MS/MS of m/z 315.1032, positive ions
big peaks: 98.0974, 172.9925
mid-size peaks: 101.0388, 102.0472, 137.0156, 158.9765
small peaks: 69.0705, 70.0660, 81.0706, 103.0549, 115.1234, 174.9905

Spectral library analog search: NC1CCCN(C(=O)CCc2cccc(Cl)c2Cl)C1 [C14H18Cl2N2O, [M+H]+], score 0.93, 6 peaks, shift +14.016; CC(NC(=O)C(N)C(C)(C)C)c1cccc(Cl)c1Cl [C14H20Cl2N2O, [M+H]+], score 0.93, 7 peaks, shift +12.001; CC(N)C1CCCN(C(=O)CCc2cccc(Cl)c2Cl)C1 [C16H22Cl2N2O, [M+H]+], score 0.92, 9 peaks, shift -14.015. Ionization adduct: [M+H]+. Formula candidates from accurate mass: C10H17ClF2N4O3 (+0.6 ppm), C9H9F3N10 (-1.4 ppm), C15H20Cl2N2O (+2.1 ppm); 63 CHNOPSFCl formulas within 10 ppm. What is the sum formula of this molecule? C15H20Cl2N2O. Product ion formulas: 172.9925 C8H7Cl2+; 158.9765 C7H5Cl2+; 137.0156 C8H6Cl+; 115.1234 C6H15N2+; 102.0472 C8H6+; 101.0388 C8H5+; 98.0974 C6H12N+. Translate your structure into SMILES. CC1CC(N)CCN1C(=O)CCc1cccc(Cl)c1Cl. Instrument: Bruker timsTOF Pro 2. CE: 40 eV. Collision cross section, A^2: 167.4.
